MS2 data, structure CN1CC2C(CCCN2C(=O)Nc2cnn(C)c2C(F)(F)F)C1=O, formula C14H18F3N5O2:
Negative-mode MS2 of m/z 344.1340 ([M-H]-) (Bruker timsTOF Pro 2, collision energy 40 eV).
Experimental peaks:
149.021 6, 151.088 26, 153.104 55, 175.000 100, 176.008 22, 190.024 8, 285.097 12, 344.134 18
CCS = 176.3
